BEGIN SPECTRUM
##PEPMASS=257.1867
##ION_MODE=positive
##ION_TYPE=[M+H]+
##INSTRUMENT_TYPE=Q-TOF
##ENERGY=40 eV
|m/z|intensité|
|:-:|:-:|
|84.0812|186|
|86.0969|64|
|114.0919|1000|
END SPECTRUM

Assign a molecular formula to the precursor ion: C13H25N2O3+
What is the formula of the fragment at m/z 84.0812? C5H10N+
Which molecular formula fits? C13H24N2O3
RDBE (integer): 3
Molecular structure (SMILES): CCN1CCOCC1C(=O)NCC1(CCO)CC1
Identify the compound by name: 4-ethyl-N-{[1-(2-hydroxyethyl)cyclopropyl]methyl}morpholine-3-carboxamide
